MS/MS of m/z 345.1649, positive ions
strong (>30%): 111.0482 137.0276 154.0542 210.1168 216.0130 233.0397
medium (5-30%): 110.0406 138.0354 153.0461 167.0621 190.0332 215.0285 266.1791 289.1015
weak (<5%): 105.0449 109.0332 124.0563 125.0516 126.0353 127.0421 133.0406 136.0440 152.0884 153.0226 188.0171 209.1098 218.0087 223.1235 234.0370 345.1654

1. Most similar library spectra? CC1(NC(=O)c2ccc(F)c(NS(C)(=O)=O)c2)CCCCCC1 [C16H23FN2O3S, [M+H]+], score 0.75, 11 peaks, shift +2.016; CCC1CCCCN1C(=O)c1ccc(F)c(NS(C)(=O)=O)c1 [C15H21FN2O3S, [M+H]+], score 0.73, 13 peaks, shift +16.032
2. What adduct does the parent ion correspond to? [M+H]+
3. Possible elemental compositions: C16H25FN2O3S (+1.8 ppm), C11H26ClFN6OS (+4.3 ppm), C18H26ClFO3 (+6.3 ppm); 62 CHNOPSFCl formulas within 10 ppm
4. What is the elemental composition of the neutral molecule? C16H25FN2O3S
5. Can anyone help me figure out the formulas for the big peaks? 289.1015 C12H18FN2O3S+; 266.1791 C15H23FN2O+; 216.0130 C8H7FNO3S+; 138.0354 C7H5FNO+; 110.0406 C6H5FN+
6. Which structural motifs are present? amide, aniline nitrogen, sulfonamide, benzene ring, aryl fluoride
7. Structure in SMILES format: c1(C(=O)N(CC(C)C)CC(C)C)ccc(F)c(NS(C)(=O)=O)c1
8. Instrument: Bruker timsTOF Pro 2
9. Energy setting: 40 eV
10. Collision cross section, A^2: 181.1
